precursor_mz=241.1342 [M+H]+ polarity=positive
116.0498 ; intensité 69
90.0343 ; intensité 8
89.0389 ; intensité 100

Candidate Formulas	C15H16N2O (+2.8 ppm), C9H18F2N2O3 (-6.8 ppm), C10H22FO3P (-8.9 ppm); 11 CHNOPSFCl formulas within 10 ppm
Formula	C15H16N2O
Rdbe	9
Groups	amide; nitrile; benzene ring
Smiles	N#Cc1cccc(CNC(=O)CC2C=CCC2)c1
Name	N-[(3-cyanophenyl)methyl]-2-(cyclopent-2-en-1-yl)acetamide
Instrument	Bruker timsTOF Pro 2
Collision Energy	60 eV
Ccs	161.7
